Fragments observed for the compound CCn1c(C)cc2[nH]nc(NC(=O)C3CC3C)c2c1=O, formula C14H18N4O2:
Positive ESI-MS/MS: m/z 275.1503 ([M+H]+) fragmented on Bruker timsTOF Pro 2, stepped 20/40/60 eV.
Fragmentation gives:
193.109 1.00,
165.078 0.28,
83.050 0.11,
147.067 0.06,
164.070 0.04,
275.151 0.04,
120.056 0.03
